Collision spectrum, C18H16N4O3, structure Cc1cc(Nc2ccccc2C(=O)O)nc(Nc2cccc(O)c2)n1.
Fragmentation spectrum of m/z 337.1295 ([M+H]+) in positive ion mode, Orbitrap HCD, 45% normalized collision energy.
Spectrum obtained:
strong (>30%): 278.0924 319.1190
medium (5-30%): 144.0444 158.0601 162.0549 185.0710
weak (<5%): 120.0444 134.0600 186.0664 237.0659 250.0973
